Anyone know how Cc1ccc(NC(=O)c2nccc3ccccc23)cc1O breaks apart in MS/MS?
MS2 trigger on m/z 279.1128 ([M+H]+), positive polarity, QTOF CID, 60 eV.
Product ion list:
75.024[5] <C6H3+>|77.039[11] <C6H5+>|101.039[33]|128.050[100] <C9H6N+>
